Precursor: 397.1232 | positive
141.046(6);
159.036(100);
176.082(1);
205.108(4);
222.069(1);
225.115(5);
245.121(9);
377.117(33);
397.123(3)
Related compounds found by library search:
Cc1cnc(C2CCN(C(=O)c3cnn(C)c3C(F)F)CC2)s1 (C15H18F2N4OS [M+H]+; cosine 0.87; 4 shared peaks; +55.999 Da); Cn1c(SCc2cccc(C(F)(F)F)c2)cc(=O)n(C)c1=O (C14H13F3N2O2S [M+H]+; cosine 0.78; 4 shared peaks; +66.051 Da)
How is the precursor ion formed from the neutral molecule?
[M+H]+
Molecule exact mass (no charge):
396.1165
Chemical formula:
C18H19ClF2N4O2
Label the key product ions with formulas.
377.117 C18H19ClFN4O2+; 245.121 C10H15F2N4O+; 225.115 C10H14FN4O+; 159.036 C6H5F2N2O+; 141.046 C6H6FN2O+
Tentative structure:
Cn1cc(C(=O)N2CCN(C(=O)Cc3ccc(Cl)cc3)CC2)c(C(F)F)n1
Instrument:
Orbitrap ID-X
Energy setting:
NCE 20
